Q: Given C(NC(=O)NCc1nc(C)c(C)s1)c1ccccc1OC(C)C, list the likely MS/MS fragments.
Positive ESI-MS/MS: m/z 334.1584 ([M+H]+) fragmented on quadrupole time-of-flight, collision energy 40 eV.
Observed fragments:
77.0388	37	C6H5+
79.0544	29	C6H7+
86.0187	49
107.0499	524	C7H7O+
126.0381	999	C6H8NS+
128.0340	55
149.0968	46	C10H13O+
169.0442	37	C7H9N2OS+
